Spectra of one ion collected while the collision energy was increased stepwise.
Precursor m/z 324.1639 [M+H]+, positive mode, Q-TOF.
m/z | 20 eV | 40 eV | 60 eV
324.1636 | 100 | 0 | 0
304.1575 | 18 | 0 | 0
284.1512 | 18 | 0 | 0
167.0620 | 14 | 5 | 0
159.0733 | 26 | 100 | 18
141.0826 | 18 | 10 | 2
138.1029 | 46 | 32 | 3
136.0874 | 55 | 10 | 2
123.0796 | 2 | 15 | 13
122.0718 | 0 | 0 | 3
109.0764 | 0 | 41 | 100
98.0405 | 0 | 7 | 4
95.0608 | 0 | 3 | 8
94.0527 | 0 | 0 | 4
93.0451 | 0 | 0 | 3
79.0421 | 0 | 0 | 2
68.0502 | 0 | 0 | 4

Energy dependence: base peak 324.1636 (C15H20F2N5O+) at low CE -> 109.0764 (C6H9N2+) at high CE.
Annotate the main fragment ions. 304.1575 C15H19FN5O+, 284.1512 C15H18N5O+, 167.0620 C8H8FN2O+, 159.0733 C7H9F2N2+, 141.0826 C7H10FN2+, 138.1029 C7H12N3+, 136.0874 C7H10N3+, 109.0764 C6H9N2+. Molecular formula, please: C15H19F2N5O. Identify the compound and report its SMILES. Cc1nn(C(F)F)c(C)c1CC(=O)Nc1cccnc1N(C)C.
